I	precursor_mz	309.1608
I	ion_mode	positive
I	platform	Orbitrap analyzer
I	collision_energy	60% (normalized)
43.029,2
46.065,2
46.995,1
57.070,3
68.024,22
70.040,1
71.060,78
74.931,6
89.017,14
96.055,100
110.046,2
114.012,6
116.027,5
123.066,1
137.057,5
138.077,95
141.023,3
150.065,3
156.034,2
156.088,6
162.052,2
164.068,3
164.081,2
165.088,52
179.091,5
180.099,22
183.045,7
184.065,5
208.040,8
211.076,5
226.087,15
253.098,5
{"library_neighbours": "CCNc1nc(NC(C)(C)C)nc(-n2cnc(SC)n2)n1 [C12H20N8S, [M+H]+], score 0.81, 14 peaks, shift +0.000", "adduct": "[M+H]+", "formula": "C12H20N8S", "rdbe": "7", "smiles": "n1c(N(C)C)nc(NC(C)CC)nc1-n1cnc(SC)n1", "name": "N4-(BUTAN-2-YL)-N2,N2-DIMETHYL-6-[3-(METHYLSULFANYL)-1H-1,2,4-TRIAZOL-1-YL]-1,3,5-TRIAZINE-2,4-DIAMINE"}
